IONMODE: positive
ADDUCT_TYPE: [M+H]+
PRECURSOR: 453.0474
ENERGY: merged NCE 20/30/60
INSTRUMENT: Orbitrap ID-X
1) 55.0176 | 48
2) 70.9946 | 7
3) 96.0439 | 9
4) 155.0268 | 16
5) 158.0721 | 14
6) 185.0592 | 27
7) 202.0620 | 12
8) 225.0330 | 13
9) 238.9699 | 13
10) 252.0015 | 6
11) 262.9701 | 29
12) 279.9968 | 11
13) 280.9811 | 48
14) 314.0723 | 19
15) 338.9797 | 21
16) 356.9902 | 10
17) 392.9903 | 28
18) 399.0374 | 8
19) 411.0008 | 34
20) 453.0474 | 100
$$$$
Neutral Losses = C3H6 (propene) to 411.0008
Formula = C19H21BrN2O4S
Groups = ester; lactam; methoxy; thioether; benzene ring; aryl bromide
Smiles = COc1ccc(Br)cc1C1C(C(=O)OC(C)C)=C(C)N=C2SCCC(=O)N21
